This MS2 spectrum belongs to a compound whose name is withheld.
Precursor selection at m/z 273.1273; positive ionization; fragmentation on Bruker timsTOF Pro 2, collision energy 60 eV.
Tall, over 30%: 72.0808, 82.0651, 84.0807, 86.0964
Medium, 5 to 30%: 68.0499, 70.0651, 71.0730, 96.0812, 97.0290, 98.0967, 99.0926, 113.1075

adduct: [M+H]+
formula: C12H20N2O3S
smiles: CCN1CCCN(S(=O)(=O)c2ccc(C)o2)CC1
